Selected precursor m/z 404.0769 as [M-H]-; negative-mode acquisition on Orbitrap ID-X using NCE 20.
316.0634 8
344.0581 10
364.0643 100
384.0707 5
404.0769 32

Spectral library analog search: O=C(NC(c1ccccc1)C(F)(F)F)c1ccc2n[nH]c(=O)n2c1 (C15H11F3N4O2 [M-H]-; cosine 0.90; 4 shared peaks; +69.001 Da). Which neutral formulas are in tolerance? C20H15ClF3N3O (-3.5 ppm), C16H20ClNO9 (+3.7 ppm), C20H14F3NO5 (+4.4 ppm); 103 CHNOPSFCl formulas within 5 ppm. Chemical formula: C20H15ClF3N3O. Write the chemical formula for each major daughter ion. 364.0643 C20H12ClFN3O-, 344.0581 C20H11ClN3O-, 316.0634 C19H11ClN3-. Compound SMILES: N#Cc1ccc(C2(C3CC3)c3cc(Cl)ccc3NC(=O)N2CC(F)(F)F)cc1.
